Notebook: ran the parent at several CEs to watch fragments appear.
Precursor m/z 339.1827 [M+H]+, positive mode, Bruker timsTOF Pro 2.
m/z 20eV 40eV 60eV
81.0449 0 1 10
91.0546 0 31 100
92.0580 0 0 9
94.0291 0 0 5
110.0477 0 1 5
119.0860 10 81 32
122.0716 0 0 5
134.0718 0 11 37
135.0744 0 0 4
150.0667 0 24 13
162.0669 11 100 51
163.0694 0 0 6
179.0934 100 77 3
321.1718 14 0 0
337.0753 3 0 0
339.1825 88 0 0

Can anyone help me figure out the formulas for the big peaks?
321.1718 C19H21N4O+, 179.0934 C8H11N4O+, 162.0669 C8H8N3O+, 150.0667 C7H8N3O+, 134.0718 C7H8N3+, 119.0860 C9H11+, 81.0449 C4H5N2+
Molecular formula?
C19H22N4O2
What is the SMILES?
CC(C)(CC(=O)NCCc1nnc(-c2ccco2)[nH]1)c1ccccc1
Annotated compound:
N-{2-[5-(furan-2-yl)-4H-1,2,4-triazol-3-yl]ethyl}-3-methyl-3-phenylbutanamide
